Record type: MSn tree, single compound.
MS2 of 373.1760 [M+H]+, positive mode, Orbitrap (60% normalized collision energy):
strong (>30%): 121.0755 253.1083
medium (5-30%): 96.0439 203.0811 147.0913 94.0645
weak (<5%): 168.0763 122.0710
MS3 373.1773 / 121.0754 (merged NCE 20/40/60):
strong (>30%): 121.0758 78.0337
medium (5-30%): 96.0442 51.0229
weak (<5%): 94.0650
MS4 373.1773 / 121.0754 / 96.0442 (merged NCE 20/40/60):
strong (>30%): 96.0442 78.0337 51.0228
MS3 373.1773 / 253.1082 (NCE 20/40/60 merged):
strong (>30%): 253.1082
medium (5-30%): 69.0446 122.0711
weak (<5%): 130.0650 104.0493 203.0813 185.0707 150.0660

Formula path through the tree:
C21H21N6O+, minus C14H12N4O gives C7H9N2+
C21H21N6O+, minus C7H8N2 gives C14H13N4O+
Deduce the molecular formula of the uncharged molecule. C21H20N6O. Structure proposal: Cc1nc(N2CCN(c3ccccn3)CC2)nc2oc(-c3ccccc3)nc12. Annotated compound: 1-{7-METHYL-2-PHENYL-[1,3]OXAZOLO[5,4-D]PYRIMIDIN-5-YL}-4-(PYRIDIN-2-YL)PIPERAZINE.
